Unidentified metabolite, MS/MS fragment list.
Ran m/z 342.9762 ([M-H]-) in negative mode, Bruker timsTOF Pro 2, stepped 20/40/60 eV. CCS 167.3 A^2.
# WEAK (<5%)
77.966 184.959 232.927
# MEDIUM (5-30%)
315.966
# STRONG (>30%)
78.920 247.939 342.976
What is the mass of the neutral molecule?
343.9830
Report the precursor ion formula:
C12H12BrN2O3S-
Assign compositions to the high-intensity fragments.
247.939 C7H7BrNO2S-; 78.920 Br-
Formula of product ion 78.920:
Br-
Neutral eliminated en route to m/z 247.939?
C5H5NO
Characteristic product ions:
78.920 = bromide
What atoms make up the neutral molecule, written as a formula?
C12H13BrN2O3S
Double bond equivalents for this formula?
7
Which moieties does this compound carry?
aniline nitrogen, sulfonamide, benzene ring, aryl bromide
What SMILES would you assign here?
Cc1ccc(S(=O)(=O)Nc2onc(C)c2C)c(Br)c1
